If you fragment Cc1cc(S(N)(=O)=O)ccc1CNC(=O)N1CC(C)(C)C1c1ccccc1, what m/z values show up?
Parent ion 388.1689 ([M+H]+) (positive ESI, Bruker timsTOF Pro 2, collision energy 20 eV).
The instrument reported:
| ProductMz | Intensity (%) | Ion |
| --- | --- | --- |
| 105.070 | 8 | C8H9+ |
| 132.081 | 8 | C9H10N+ |
| 162.128 | 2 | C11H16N+ |
| 175.087 | 22 | C10H11N2O+ |
| 184.043 | 5 | C8H10NO2S+ |
| 199.054 | 5 |  |
| 203.093 | 19 |  |
| 239.049 | 88 |  |
| 256.076 | 100 |  |
| 257.067 | 23 |  |
| 284.107 | 3 |  |
| 323.177 | 3 |  |
| 388.170 | 58 | C20H26N3O3S+ |
